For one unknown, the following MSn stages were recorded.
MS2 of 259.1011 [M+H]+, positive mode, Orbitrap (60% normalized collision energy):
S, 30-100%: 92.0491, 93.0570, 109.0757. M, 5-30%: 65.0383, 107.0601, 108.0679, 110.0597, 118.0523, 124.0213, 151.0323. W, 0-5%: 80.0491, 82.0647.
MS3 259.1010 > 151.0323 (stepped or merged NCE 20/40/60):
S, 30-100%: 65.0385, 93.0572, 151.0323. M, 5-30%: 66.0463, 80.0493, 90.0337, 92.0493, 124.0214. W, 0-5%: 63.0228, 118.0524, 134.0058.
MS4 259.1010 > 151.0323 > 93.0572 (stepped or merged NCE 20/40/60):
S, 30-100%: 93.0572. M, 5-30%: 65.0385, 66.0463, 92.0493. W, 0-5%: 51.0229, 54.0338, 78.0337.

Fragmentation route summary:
C13H15N4S+ -(C6H8N2)-> C7H7N2S+ -(CNS)-> C6H7N+
Formula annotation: C13H14N4S. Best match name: 1,3-bis(4-aminophenyl)thiourea. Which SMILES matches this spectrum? c1cc(NC(S)=Nc2ccc(N)cc2)ccc1N.
